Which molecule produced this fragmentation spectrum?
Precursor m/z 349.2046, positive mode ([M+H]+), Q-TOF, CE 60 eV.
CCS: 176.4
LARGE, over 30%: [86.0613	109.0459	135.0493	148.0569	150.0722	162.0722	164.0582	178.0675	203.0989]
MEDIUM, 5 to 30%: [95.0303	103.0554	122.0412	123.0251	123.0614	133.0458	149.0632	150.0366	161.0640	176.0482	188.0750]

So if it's [M+H]+, the molecule itself is 349.2046 - 1.0073 = 348.1973 Da.
Accurate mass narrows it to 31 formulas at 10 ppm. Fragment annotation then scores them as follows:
C18H25FN4O2 +3.4 ppm, 100%
C13H23F3N8 -7.0 ppm, 63%
C23H25FN2 -8.2 ppm, 76%
Annotation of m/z 86.0613 as C4H8NO+ requires C18H25FN4O2; C23H25FN2 cannot supply it.
Top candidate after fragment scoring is C18H25FN4O2 at +3.4 ppm with RDBE 8.
Given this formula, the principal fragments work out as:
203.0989 C12H12FN2+, loss of C6H14N2O2
178.0675 C10H9FNO+, loss of C8H17N3O
162.0722 C10H9FN+, loss of C8H17N3O2
150.0722 C9H9FN+, loss of C9H17N3O2
149.0632 C9H8FN+, loss of C9H18N3O2
148.0569 C9H7FN+, loss of C9H19N3O2
135.0493 C8H6FN+, loss of C10H20N3O2
109.0459 C7H6F+, loss of C11H20N4O2; fluorobenzyl
86.0613 C4H8NO+, loss of C14H18FN3O
What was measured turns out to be C1(C(N)=O)CCCN(C(=O)c2cc(F)ccc2N2CCN(C)CC2)C1, i.e. C18H25FN4O2.
